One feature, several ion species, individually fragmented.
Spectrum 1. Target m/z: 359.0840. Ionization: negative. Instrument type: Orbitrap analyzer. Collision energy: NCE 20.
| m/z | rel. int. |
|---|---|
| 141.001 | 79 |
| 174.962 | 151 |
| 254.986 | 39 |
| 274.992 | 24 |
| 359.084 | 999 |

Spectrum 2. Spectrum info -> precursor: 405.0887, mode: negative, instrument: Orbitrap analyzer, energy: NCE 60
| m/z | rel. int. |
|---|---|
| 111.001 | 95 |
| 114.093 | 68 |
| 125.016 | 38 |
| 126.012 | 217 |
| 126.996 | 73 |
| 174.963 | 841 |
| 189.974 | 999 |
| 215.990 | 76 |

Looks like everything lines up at 360.0913 from 359.0840 as [M-H]-; 360.0905 from 405.0887 as [M+HCOO]- neutral.
What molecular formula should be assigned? C15H21ClN2O4S. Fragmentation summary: from the [M-H]- precursor, 174.962 C6H4ClO2S-, 141.001 C6H5O2S-. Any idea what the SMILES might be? O=S(=O)(NC(C)C(=O)NCC1(O)CCCC1)c1ccc(Cl)cc1.
